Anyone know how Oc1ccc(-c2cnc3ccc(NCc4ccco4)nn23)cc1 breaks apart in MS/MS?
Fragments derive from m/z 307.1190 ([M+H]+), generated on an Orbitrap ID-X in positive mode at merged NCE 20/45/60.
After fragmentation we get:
307.119 / 100, 227.093 / 81, 226.085 / 44, 81.033 / 36, 199.074 / 32, 212.082 / 15, 134.060 / 9, 225.078 / 8, 200.082 / 7, 53.039 / 6, 279.125 / 6, 239.093 / 4, 147.055 / 4, 106.065 / 3, 80.037 / 3, 172.063 / 3
